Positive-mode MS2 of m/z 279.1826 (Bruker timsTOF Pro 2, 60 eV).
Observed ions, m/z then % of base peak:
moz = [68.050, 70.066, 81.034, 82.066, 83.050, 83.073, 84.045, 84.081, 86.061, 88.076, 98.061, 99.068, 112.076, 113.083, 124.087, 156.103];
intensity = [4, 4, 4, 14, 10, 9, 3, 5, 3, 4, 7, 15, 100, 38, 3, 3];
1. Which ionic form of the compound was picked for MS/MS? [M+H]+
2. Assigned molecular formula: C14H22N4O2
3. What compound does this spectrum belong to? 6-[(5-cyclopropyl-4-methyl-4H-1,2,4-triazol-3-yl)methyl]-2,9-dioxa-6-azaspiro[4.5]decane
4. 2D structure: Cn1c(CN2CCOCC23CCOC3)nnc1C1CC1
